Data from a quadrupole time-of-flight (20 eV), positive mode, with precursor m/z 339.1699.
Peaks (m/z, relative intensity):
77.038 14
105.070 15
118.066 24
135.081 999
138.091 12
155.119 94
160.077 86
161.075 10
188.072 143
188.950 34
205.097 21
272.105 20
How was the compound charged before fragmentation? [M+H]+. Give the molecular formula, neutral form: C20H22N2O3. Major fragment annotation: 188.072 C11H10NO2+, 160.077 C10H10NO+, 135.081 C9H11O+. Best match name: (2S)-1-acetyl-N-[1-(2-methoxyphenyl)ethyl]-2,3-dihydro-1H-indole-2-carboxamide. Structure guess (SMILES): COc1ccccc1C(C)NC(=O)C1Cc2ccccc2N1C(C)=O.
